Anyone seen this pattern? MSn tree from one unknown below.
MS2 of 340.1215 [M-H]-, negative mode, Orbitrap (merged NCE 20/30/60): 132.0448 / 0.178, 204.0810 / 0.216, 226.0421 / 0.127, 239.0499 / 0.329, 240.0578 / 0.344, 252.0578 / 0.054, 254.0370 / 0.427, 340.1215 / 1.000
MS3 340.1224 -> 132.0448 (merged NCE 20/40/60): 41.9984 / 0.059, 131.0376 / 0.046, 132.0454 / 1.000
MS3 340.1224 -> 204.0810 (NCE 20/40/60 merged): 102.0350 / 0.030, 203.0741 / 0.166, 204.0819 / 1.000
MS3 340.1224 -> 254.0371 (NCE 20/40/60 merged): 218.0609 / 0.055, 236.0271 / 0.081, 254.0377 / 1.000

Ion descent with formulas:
C19H19ClN3O- -(C4H9ClN2O)-> C15H10N-
{"formula": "C19H20ClN3O", "smiles": "NC(=O)CCNCC(c1ccccc1Cl)c1c[nH]c2ccccc12"}
